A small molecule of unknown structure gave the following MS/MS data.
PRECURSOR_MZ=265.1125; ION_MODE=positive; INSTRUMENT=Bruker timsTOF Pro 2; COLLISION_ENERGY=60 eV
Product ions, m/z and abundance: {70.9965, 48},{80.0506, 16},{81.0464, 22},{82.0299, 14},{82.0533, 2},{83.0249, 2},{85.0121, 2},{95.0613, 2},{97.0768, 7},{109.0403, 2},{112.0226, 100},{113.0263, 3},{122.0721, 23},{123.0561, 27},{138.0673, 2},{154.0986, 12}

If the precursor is [M+H]+, then M = 265.1125 - 1.0073 = 264.1052 Da.
Considering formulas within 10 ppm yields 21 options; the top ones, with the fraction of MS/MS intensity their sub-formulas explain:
C9H17FN4O2S -1.5 ppm, 100%
C12H16N4OS +2.8 ppm, 100%
C10H21N2O2PS -3.5 ppm, 100%
Equal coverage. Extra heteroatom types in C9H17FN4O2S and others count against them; C12H16N4OS stands (+2.8 ppm, RDBE 7).
Fragment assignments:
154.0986 C7H12N3O+, loss of C5H5NS
123.0561 C6H7N2O+, loss of C6H10N2S
122.0721 C6H8N3+, loss of C6H9NOS
112.0226 C5H6NS+, loss of C7H11N3O
97.0768 C5H9N2+, loss of C7H8N2OS
It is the C12H16N4OS compound drawn as COc1nc(C)cc(N(C)Cc2cnc(C)s2)n1.
